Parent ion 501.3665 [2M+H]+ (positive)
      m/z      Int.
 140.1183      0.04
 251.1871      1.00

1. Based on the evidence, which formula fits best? C13H22N4O
2. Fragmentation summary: 251.1871 C13H23N4O+; 140.1183 C7H14N3+
3. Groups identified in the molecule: urea, pyrazole
4. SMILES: C1CCCC1NC(=O)NCCCc1cn[nH]c1C
5. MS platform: Bruker timsTOF Pro 2
6. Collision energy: 20 eV
7. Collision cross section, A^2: 229.7
